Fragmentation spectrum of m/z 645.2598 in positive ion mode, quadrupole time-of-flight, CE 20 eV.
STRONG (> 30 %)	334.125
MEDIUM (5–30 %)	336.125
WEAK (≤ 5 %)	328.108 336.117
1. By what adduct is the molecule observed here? [2M+Na]+
2. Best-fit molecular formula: C16H22FNO2S
